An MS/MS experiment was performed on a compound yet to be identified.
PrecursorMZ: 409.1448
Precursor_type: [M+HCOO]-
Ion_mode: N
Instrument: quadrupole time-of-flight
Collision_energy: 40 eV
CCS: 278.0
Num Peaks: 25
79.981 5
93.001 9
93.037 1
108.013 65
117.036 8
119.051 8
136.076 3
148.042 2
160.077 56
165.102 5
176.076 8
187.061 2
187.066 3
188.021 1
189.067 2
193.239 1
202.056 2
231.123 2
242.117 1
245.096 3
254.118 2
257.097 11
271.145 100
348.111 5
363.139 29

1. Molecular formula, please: C18H24N2O4S
2. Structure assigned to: N-[1-(1-benzofuran-2-yl)ethyl]-1-(ethanesulfonyl)piperidine-4-carboxamide
3. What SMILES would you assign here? CCS(=O)(=O)N1CCC(C(=O)NC(C)c2cc3ccccc3o2)CC1
